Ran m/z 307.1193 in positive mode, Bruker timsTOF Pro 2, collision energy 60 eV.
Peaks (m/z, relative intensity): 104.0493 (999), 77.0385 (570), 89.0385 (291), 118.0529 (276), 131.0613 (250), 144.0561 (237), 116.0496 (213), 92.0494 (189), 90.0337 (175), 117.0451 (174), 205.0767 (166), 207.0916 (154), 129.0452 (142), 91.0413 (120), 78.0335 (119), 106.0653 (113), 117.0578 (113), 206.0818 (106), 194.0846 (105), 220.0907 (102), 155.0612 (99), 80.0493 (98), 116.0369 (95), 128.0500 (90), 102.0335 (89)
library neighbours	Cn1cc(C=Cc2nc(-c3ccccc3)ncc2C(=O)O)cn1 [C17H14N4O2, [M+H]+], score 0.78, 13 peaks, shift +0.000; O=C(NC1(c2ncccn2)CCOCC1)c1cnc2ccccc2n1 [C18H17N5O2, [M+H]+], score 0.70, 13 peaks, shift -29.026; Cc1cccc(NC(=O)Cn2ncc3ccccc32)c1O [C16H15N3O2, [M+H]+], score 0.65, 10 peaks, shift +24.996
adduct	[M+H]+
formula	C17H14N4O2
fragments	92.0494 C6H6N+, 90.0337 C6H4N+, 77.0385 C6H5+
diagnostic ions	77.0385 = phenyl
smiles	Cn1nccc1C=Cc1nc(-c2ccccc2)ncc1C(=O)O
name	4-[2-(1-methyl-1H-pyrazol-5-yl)ethenyl]-2-phenylpyrimidine-5-carboxylic acid
